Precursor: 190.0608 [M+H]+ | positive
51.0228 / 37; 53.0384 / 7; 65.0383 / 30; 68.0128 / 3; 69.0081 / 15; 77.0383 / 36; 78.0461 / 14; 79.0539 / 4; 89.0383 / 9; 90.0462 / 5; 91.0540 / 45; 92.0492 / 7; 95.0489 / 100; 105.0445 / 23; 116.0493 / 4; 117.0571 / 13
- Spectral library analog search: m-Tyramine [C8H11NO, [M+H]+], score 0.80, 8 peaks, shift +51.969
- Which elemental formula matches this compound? C9H7N3O2
- Compound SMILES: O=C(O)c1cnnn1-c1ccccc1
- Which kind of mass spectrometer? Orbitrap ID-X
- Collision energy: NCE 60%
